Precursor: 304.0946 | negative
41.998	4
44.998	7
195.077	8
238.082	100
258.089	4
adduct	[M+HCOO]-
formula	C10H14FN3O4
fragments	258.089 C10H13FN3O4-; 238.082 C10H12N3O4-; 195.077 C9H11N2O3-; 41.998 CNO-
diagnostic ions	41.998 = cyanate
class	Nucleosides, nucleotides, and analogues > Pyrimidine nucleosides > Pyrimidine 2-deoxyribonucleosides
smiles	CC1(F)C(O)C(CO)OC1n1ccc(N)nc1=O
instrument	Orbitrap ID-X
collision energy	NCE 20%
